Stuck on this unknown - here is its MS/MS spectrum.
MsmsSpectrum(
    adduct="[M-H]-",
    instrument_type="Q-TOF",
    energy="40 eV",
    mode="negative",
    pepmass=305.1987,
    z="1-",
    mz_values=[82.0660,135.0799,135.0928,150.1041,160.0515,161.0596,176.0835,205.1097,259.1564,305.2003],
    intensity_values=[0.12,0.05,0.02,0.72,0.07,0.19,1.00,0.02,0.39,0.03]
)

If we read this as [M-H]-, the neutral should be 305.1987 + 1.0073 = 306.2060 Da.
11 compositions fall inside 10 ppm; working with C16H26N4O2 (+1.3 ppm; RDBE 6).
Given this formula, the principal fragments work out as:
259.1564 C14H19N4O-, loss of ethanol (C2H6O)
176.0835 C9H10N3O-, loss of C7H15NO
160.0515 C8H6N3O-, loss of C8H19NO
150.1041 C8H12N3-, loss of C8H13NO2
82.0660 C5H8N-, loss of C11H17N3O2
The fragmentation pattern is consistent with CCOC1CCCN(C(=O)Nc2cnc(C(C)(C)C)nc2)C1, formula C16H26N4O2.
